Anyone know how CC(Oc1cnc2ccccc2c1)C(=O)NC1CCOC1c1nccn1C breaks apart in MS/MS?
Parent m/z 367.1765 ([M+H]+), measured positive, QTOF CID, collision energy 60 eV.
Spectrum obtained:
96.0689/52.9 <C5H8N2+>;109.0400/63.8 <C5H5N2O+>;111.0552/41.7 <C5H7N2O+>;121.0766/100.0 <C7H9N2+>;128.0504/55.5 <C9H6N+>;148.0875/70.5 <C8H10N3+>;149.0714/64.5 <C8H9N2O+>;204.1137/51.1 <C11H14N3O+>
